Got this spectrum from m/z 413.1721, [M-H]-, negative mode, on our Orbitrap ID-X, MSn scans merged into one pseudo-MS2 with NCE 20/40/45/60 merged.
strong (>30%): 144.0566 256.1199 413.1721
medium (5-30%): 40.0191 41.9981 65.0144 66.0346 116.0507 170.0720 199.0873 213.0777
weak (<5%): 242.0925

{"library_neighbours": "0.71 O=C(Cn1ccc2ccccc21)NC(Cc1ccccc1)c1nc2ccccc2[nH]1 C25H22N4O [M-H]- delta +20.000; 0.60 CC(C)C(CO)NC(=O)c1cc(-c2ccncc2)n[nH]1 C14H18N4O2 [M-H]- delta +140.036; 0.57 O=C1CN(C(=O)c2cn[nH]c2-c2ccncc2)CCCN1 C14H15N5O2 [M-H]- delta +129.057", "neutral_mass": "414.1804", "candidate_formulas": "C23H22N6O2 (-2.5 ppm), C16H27N6O5P (+3.2 ppm), C18H25F3N6S (-4.8 ppm); 64 CHNOPSFCl formulas within 5 ppm", "formula": "C23H22N6O2", "diagnostic_ions": "41.9981 = cyanate", "groups": "amide, benzene ring, pyridine, indole, piperazine, pyrazole", "smiles": "O=C(Cc1c[nH]c2ccccc12)N1CCN(C(=O)c2cc(-c3ccncc3)n[nH]2)CC1", "name": "2-(1H-INDOL-3-YL)-1-{4-[5-(PYRIDIN-4-YL)-1H-PYRAZOLE-3-CARBONYL]PIPERAZIN-1-YL}ETHAN-1-ONE"}
